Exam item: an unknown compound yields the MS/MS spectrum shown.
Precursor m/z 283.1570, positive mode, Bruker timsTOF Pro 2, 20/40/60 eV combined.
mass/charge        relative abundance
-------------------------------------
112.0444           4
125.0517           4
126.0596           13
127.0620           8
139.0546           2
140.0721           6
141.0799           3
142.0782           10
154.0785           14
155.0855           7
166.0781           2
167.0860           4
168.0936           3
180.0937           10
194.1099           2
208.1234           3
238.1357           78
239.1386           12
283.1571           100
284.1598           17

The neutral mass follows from [M+H]+ as 283.1570 - 1.0073 = 282.1497 Da.
Of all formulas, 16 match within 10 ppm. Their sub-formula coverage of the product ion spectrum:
C14H23N2O2P 0.0 ppm, 79%
C13H19FN4O2 +1.8 ppm, 79%
C16H18N4O +5.9 ppm, 71%
C8H22N6O3S +8.2 ppm, 79%
Although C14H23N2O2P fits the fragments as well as C13H19FN4O2 does, the formula is C13H19FN4O2 (+1.8 ppm, RDBE 6).
Interpreting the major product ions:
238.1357 C12H17FN3O+, loss of formamide (or NH3 + CO) (CH3NO)
180.0937 C9H11FN3+, loss of C4H9NO2
154.0785 C7H9FN3+, loss of C6H11NO2
142.0782 C6H9FN3+, loss of C7H11NO2
140.0721 C7H10NO2+, loss of C6H10FN3
126.0596 C6H7FN2+, loss of C7H13N2O2
125.0517 C6H6FN2+, loss of C7H14N2O2
112.0444 C5H5FN2+, loss of C8H15N2O2
Interpreted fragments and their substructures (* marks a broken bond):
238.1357 *C(O)C1CCN(c2ncnc(CC)c2F)CC1
142.0782 *N(*)c1ncnc(CC)c1F
140.0721 *C(=O)C(O)C1CCN(*)CC1
126.0596 *c1ncnc(CC)c1F
Everything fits 2-[1-(6-ethyl-5-fluoropyrimidin-4-yl)piperidin-4-yl]-2-hydroxyacetamide, C13H19FN4O2, SMILES CCc1ncnc(N2CCC(C(O)C(N)=O)CC2)c1F.
Other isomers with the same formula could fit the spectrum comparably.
